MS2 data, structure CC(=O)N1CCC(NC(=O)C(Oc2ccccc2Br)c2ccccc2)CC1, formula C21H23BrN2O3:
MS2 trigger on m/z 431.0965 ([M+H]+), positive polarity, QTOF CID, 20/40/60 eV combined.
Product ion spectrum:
dominant [over 30%]: 82.066 [C5H8N+],84.081 [C5H10N+],124.076 [C7H10NO+],126.092 [C7H12NO+],146.097 [C10H12N+],259.145 [C15H19N2O2+]
intermediate [5 to 30%]: 80.050 [C5H6N+],91.055 [C7H7+],106.066 [C7H8N+],143.118 [C7H15N2O+],217.134 [C13H17N2O+],231.150 [C14H19N2O+],431.097 [C21H24BrN2O3+]
minor [up to 5%]: 118.042 [C8H6O+],134.060 [C8H8NO+],260.991 [C13H10BrO+]
